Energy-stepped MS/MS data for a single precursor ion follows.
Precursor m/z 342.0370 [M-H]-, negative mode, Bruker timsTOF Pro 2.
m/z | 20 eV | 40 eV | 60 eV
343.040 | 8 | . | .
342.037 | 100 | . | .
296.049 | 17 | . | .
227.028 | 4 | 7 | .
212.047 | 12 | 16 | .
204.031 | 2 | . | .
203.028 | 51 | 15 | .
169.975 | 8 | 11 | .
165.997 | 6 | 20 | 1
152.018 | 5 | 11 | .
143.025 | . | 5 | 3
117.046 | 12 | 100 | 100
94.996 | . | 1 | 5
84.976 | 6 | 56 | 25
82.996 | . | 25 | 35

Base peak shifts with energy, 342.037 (C16H12N3O2S2-) first, then 117.046 (C7H5N2-) at the top of the ramp.
FRAGMENTS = 296.049 C15H10N3O2S-; 212.047 C11H6N3O2-; 203.028 C10H7N2OS-; 169.975 C6H4NOS2-; 165.997 C7H4NO2S-; 152.018 C7H6NOS-; 117.046 C7H5N2-; 84.976 C3HOS-
FORMULA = C16H13N3O2S2
SMILES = N#Cc1ccc(NC(=O)C2CSCN2C(=O)c2cccs2)cc1
